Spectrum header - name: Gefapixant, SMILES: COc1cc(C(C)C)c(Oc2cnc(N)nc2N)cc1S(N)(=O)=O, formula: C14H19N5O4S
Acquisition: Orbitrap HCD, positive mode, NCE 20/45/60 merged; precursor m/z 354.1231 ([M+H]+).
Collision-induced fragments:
97.0506 9
105.0696 9
110.0584 74
111.0663 36
125.0456 22
148.0517 11
203.0927 36
231.0878 9
243.1241 28
245.1397 8
273.1348 7
354.1227 100
